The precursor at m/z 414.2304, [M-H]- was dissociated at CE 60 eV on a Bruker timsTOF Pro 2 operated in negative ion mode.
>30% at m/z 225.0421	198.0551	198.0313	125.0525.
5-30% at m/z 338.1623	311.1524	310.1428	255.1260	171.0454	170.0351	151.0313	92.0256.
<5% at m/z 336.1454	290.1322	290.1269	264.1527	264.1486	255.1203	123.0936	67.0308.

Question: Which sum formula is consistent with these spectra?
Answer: C22H30FN5O2
Question: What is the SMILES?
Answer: CC1CCCCN1CC(=O)Nc1ccc(F)c(NC(=O)c2cnn(C(C)(C)C)c2)c1
